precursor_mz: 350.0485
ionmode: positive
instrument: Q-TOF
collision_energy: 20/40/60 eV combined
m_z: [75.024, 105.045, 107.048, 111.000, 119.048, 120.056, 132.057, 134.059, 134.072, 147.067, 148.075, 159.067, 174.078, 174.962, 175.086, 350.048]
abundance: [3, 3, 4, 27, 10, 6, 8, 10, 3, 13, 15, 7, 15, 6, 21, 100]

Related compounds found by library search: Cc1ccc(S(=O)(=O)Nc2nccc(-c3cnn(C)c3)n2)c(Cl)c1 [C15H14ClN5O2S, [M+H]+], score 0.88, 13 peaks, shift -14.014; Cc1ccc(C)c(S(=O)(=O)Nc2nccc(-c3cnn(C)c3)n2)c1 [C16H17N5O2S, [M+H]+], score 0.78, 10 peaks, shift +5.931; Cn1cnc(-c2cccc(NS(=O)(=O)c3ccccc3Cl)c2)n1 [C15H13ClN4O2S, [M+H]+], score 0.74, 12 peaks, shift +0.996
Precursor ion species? [M+H]+
Formula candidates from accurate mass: C11H15N3O6S2 (+2.9 ppm), C14H12ClN5O2S (+3.4 ppm), C11H7F4N5O4 (-6.3 ppm), C7H8F5N7O2S (+9.1 ppm); 114 CHNOPSFCl formulas within 10 ppm
What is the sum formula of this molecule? C14H12ClN5O2S
Q: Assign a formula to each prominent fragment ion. 174.962 C6H4ClO2S+; 159.067 C8H7N4+; 147.067 C7H7N4+; 111.000 C6H4Cl+; 75.024 C6H3+
Which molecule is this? 4-chloro-N-[4-(1-methyl-1H-pyrazol-4-yl)pyrimidin-2-yl]benzene-1-sulfonamide
Suggested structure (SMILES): Cn1cc(-c2ccnc(NS(=O)(=O)c3ccc(Cl)cc3)n2)cn1
